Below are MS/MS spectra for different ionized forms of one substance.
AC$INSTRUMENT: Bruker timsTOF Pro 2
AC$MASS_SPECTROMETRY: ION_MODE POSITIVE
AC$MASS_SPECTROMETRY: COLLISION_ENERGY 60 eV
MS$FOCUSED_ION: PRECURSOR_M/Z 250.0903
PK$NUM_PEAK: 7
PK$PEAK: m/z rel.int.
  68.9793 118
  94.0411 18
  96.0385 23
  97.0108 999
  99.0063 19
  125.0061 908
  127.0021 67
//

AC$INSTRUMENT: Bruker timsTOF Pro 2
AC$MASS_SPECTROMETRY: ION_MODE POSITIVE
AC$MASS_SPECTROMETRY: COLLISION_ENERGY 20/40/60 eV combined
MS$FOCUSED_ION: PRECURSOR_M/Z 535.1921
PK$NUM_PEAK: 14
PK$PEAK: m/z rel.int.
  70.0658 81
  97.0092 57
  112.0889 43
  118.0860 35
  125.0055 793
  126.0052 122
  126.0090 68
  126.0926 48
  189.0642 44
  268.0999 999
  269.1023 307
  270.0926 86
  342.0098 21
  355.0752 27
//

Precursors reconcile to 267.0936 from 250.0903 as [M+H-H2O]+, 267.0924 from 535.1921 as [2M+H]+.
Question: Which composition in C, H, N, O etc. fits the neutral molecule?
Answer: C13H17NO3S
Question: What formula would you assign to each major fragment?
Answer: from the [2M+H]+ precursor, 268.0999 C13H18NO3S+, 126.0926 C7H12NO+, 125.0055 C6H5OS+, 70.0658 C4H8N+
Question: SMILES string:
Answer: Cc1cscc1C(=O)N(CC(C)C(=O)O)C1CC1
Question: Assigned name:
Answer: 3-[N-cyclopropyl-1-(4-methylthiophen-3-yl)formamido]-2-methylpropanoic acid
